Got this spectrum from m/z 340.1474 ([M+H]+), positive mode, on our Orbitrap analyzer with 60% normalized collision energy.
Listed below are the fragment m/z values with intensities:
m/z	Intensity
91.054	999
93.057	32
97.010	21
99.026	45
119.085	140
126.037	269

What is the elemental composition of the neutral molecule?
C19H21N3OS
Give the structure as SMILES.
CCC(C(=O)NCC(c1ccsc1)n1cccn1)c1ccccc1
